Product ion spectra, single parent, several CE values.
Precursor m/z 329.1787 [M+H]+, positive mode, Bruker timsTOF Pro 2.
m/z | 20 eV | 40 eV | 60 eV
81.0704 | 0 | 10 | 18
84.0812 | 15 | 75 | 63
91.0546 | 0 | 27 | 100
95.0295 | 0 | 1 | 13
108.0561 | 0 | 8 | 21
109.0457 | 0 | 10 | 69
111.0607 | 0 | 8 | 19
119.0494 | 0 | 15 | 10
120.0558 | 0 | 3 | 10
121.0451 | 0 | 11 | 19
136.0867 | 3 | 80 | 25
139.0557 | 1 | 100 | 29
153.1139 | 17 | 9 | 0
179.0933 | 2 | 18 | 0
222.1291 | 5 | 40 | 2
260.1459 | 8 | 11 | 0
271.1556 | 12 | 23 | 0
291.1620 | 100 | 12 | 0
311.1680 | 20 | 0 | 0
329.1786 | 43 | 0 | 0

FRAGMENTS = 311.1680 C15H21F2N4O+, 291.1620 C15H20FN4O+, 271.1556 C15H19N4O+, 260.1459 C13H20F2NO2+, 222.1291 C13H17FNO+, 179.0933 C8H11N4O+, 153.1139 C7H13N4+, 139.0557 C8H8FO+
FORMULA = C15H22F2N4O2
SMILES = O=C(N1CCCCC1c1nc[nH]n1)C(F)(F)C1(O)CCCCC1
